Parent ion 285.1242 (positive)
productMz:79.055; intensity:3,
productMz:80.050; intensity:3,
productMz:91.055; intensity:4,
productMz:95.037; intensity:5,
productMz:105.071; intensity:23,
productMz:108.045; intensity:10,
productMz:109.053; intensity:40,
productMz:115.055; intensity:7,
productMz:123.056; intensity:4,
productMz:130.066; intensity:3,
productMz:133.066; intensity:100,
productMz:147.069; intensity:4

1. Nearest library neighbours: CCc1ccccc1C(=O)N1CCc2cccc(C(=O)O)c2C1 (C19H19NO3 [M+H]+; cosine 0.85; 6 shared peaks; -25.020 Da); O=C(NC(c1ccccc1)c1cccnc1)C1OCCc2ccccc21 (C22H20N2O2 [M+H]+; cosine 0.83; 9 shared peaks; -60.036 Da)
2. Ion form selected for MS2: [M+H]+
3. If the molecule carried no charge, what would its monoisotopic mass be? 284.1161
4. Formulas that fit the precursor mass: C10H22Cl2N4O (-0.5 ppm), C16H16N2O3 (+2.9 ppm), C15H21ClO3 (-3.5 ppm), C10H17N6O2P (+6.6 ppm), C13H20N2O3S (-8.9 ppm); 31 CHNOPSFCl formulas within 10 ppm
5. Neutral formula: C16H16N2O3
6. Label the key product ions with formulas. 147.069 C9H9NO+; 133.066 C9H9O+; 115.055 C9H7+; 109.053 C6H7NO+; 108.045 C6H6NO+; 105.071 C8H9+; 95.037 C5H5NO+; 91.055 C7H7+
7. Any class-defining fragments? 91.055 = benzyl/tropylium
8. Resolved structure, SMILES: O=C(NCc1cncc(O)c1)C1OCCc2ccccc21
9. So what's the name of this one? N-[(5-hydroxypyridin-3-yl)methyl]-3,4-dihydro-1H-2-benzopyran-1-carboxamide
10. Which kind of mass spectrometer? Bruker timsTOF Pro 2
11. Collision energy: 40 eV
